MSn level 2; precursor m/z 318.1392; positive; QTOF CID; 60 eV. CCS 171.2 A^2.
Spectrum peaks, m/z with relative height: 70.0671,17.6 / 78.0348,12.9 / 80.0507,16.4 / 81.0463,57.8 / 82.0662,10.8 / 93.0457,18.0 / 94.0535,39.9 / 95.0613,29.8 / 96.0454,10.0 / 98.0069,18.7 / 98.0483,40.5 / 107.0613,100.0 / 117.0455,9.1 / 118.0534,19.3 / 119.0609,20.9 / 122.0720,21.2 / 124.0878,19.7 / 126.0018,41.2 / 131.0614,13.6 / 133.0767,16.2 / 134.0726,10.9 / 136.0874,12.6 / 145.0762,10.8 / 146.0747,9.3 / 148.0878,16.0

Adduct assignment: [M+H]+. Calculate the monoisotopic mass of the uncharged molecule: 317.1310. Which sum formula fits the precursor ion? C15H20N5OS+. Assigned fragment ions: 126.0018 C5H4NOS+; 107.0613 C6H7N2+; 81.0463 C4H5N2+. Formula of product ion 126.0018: C5H4NOS+. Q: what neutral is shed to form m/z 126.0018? C10H16N4. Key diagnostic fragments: 70.0671 = pyrrolinium (proline/pyrrolidine immonium). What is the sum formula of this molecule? C15H19N5OS. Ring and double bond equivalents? 9. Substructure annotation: tertiary amine, urea, pyrrolidine, thiophene, pyrimidine. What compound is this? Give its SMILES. CN(Cc1ncccn1)C1CCN(C(=O)Nc2ccsc2)C1.
